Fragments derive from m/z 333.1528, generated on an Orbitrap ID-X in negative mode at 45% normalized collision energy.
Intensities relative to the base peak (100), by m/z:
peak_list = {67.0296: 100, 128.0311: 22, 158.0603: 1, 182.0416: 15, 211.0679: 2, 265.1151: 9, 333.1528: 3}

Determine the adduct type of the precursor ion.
[M-H]-
Which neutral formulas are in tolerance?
C17H20F2N4O (-1.3 ppm), C14H27ClN4OS (+2.0 ppm), C12H26N6OS2 (-2.6 ppm), C14H26F4O2S (+3.3 ppm); 20 CHNOPSFCl formulas within 5 ppm
Which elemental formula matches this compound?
C17H20F2N4O
For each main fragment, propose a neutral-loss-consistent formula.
128.0311 C6H4F2N-; 67.0296 C3H3N2-
Which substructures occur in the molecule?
amide, tertiary amine, benzene ring, piperidine, pyrazole, aryl fluoride
Translate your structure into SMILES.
CC(C(=O)Nc1ccc(F)c(F)c1)N1CCCC(n2cccn2)C1
